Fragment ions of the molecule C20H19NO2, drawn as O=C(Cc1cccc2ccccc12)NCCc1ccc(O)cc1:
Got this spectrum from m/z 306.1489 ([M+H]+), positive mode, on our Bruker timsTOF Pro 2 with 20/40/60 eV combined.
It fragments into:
77.039,259 "C6H5+";
91.054,159 "C7H7+";
93.070,117 "C7H9+";
103.054,200 "C8H7+";
121.065,999 "C8H9O+";
138.092,241 "C8H12NO+";
141.070,544 "C11H9+";
306.149,162 "C20H20NO2+"
Collision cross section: 170.2
